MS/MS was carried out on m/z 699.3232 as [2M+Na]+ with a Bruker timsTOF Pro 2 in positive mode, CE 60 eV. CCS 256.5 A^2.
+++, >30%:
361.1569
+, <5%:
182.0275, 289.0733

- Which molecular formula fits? C17H26N2O3S
- IHD? 6
- Output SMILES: C1CC(CNC(=O)C(c2ccccc2)N(CC)CC)CS1(=O)=O
